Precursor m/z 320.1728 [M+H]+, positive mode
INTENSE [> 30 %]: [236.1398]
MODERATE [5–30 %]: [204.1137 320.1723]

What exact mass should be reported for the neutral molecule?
319.1644
Formula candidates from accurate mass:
C12H22FN5O4 (-0.2 ppm), C13H26N3O4P (-1.8 ppm), C15H21N5O3 (+3.4 ppm), C11H25F3N3O2P (+5.9 ppm), C12H22F5N3O (-8.7 ppm); 21 CHNOPSFCl formulas within 10 ppm
Identify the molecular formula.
C15H21N5O3
Product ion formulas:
236.1398 C12H18N3O2+; 204.1137 C11H14N3O+
Which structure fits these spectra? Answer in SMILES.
CCc1cc(O)nc(CN2CC(OC)CC2c2nc(C)no2)n1
Instrument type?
Bruker timsTOF Pro 2
CE:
20 eV
CCS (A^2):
173.5
